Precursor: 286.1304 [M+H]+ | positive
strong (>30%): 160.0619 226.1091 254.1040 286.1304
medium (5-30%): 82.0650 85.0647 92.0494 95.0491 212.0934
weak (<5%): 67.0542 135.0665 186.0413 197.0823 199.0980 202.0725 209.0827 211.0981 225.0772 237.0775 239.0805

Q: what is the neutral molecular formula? C14H15N5O2. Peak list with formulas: 254.1040 C13H12N5O+; 237.0775 C13H9N4O+; 226.1091 C12H12N5+; 212.0934 C11H10N5+; 202.0725 C9H8N5O+; 160.0619 C7H6N5+; 85.0647 C5H9O+; 67.0542 C5H7+. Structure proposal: COCC1(Cc2nc(-c3cccn4ncnc34)no2)CC1. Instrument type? Orbitrap ID-X. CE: NCE 20.
